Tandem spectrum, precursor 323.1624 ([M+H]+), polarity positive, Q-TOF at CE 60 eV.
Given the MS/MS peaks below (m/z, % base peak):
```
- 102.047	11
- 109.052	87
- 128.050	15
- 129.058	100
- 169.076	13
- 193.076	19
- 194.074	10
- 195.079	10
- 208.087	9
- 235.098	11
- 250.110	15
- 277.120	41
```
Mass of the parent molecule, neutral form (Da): 322.1542
Precursor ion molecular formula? C17H19N6O+
Propose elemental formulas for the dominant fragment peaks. 277.120 C15H13N6+; 169.076 C11H9N2+; 129.058 C9H7N+; 128.050 C9H6N+
The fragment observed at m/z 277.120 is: C15H13N6+
Seeing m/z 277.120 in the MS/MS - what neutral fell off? C2H6O
Proposed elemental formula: C17H18N6O
Index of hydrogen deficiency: 12
Q: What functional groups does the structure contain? methoxy, aniline nitrogen, benzene ring, indole, pyrimidine
Structure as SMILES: c1cc2c(ccn2CCOC)cc1Nc1cc(C)nc2ncnn12
Which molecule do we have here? 1-(2-methoxyethyl)-N-{5-methyl-[1,2,4]triazolo[1,5-a]pyrimidin-7-yl}-1H-indol-5-amine
